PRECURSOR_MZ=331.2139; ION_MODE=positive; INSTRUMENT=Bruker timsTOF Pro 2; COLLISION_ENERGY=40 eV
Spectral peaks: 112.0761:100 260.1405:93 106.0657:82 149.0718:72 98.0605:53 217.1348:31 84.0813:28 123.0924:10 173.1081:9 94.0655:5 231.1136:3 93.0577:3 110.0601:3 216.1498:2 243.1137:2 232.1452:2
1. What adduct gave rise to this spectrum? [M+H]+
2. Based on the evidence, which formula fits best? C18H26N4O2
3. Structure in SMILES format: O=C(NCCc1cccnc1)C1CCN(C(=O)N2CCCC2)CC1
4. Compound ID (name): N-[2-(pyridin-3-yl)ethyl]-1-(pyrrolidine-1-carbonyl)piperidine-4-carboxamide
